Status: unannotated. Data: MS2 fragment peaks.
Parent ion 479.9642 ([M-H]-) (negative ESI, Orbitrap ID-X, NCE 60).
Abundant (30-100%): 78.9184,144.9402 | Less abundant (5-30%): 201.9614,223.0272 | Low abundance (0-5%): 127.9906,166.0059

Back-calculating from [M-H]-, 479.9642 + 1.0073 yields a neutral mass of 480.9715 Da.
Allowing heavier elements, C18H14BrCl2N5O2 fits at +1.4 ppm (RDBE 13).
Fragment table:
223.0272 C10H8ClN2O2-, loss of C8H5BrClN3
166.0059 C8H5ClNO-, loss of C10H8BrClN4O
144.9402 C3H2BrN2-, loss of C15H11Cl2N3O2
78.9184 Br-, loss of C18H13Cl2N5O2; bromide
Structural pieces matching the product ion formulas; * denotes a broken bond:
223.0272 *C(=O)Nc1c(C)cc(Cl)cc1C(=O)NC
144.9402 *c1cc(Br)nn1*
Result: Chlorantraniliprole | C18H14BrCl2N5O2 | CNC(=O)c1cc(Cl)cc(C)c1NC(=O)c1cc(Br)nn1-c1ncccc1Cl
